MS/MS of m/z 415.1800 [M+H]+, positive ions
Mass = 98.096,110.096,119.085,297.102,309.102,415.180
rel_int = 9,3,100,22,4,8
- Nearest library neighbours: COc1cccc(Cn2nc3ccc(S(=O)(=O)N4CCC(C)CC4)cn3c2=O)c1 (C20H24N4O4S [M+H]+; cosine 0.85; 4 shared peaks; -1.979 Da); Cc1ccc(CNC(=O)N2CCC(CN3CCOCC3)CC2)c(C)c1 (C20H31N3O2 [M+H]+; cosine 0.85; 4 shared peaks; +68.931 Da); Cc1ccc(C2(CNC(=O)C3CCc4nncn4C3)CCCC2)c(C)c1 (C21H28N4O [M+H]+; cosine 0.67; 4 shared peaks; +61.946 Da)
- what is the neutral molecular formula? C21H26N4O3S
- Report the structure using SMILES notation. c1(C)ccc(C)c(Cn2nc3c(S(=O)(=O)N4CCCCCC4)cccn3c2=O)c1
- Which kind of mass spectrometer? Orbitrap ID-X
- Collision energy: NCE 30%
